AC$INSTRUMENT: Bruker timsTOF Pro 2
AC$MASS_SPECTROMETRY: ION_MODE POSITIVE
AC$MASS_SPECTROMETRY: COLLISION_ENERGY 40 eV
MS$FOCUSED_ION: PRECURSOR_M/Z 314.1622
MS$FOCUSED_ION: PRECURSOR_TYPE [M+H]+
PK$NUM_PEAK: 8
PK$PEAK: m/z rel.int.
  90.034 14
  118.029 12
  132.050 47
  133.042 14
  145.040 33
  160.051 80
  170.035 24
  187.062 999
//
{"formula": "C16H19N5O2", "smiles": "C=C(C)CN(CC)C(=O)C(=O)Nc1ccc(-n2cncn2)cc1", "name": "N-ethyl-N-(2-methylprop-2-en-1-yl)-N'-[4-(1H-1,2,4-triazol-1-yl)phenyl]ethanediamide"}
